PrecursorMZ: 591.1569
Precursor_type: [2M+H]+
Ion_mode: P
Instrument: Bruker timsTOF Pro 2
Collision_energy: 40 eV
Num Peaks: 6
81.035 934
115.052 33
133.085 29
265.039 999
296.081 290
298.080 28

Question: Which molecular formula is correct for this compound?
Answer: C11H13N5O3S
Question: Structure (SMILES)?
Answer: CNC(=O)NC(=O)CSc1nncn1Cc1ccco1
